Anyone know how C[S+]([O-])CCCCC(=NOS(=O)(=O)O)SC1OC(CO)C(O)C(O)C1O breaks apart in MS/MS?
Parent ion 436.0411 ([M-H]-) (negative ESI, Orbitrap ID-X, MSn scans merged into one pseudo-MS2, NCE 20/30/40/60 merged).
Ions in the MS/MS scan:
strong (>30%): 74.991 79.957 95.952 96.960 436.039
medium (5-30%): 178.018 372.041
weak (<5%): 59.013 195.033 259.012 274.990 421.016
